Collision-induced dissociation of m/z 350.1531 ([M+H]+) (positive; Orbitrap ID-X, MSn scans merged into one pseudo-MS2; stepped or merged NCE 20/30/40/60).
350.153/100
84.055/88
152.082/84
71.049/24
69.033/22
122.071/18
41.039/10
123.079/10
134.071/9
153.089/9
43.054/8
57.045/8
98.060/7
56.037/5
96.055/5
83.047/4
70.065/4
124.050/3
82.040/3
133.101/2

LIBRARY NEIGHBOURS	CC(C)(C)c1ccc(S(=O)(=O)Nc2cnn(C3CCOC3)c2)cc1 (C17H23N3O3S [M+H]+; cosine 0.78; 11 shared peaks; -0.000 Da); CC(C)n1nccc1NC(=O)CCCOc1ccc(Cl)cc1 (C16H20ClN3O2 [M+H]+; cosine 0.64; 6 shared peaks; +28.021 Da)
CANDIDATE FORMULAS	C17H23N3O3S (-0.5 ppm), C15H25FNO5P (+1.1 ppm), C17H21ClFN5 (-3.2 ppm), C10H26ClFN5O3P (+3.6 ppm); 31 CHNOPSFCl formulas within 5 ppm
FORMULA	C17H23N3O3S
PRECURSOR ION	C17H24N3O3S+
SMILES	c1nn(C2CCOC2)cc1NS(=O)(=O)c1c(C)c(C)cc(C)c1C
